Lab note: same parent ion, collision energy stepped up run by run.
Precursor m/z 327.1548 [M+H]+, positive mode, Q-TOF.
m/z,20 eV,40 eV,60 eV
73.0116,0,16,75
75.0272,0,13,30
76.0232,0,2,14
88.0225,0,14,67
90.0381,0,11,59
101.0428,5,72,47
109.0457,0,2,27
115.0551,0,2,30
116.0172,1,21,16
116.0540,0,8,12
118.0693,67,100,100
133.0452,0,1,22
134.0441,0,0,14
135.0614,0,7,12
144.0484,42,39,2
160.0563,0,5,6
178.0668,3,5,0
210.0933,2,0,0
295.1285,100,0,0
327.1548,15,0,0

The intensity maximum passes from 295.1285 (C15H20FN2OS+) at low energy to 118.0693 (C5H12NS+) at high energy.
{"fragments": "295.1285 C15H20FN2OS+; 135.0614 C9H8F+; 133.0452 C9H6F+; 118.0693 C5H12NS+; 116.0540 C5H10NS+; 109.0457 C7H6F+; 101.0428 C5H9S+; 90.0381 C3H8NS+", "formula": "C16H23FN2O2S", "smiles": "COC(c1ccccc1F)C(C)NC(=O)N1CCCSCC1"}
